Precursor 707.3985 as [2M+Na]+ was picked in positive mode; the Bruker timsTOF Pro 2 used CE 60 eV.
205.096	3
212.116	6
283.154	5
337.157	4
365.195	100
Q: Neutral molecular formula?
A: C19H26N4O2
Q: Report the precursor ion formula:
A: C38H52N8NaO4+
Q: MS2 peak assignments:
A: 365.195 C19H26N4NaO2+; 283.154 C14H20N4NaO+; 212.116 C11H15N3Na+
Q: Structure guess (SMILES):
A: C(CNC(=O)C(C)NC(=O)C1CCC1)c1nc2ccccc2n1CC
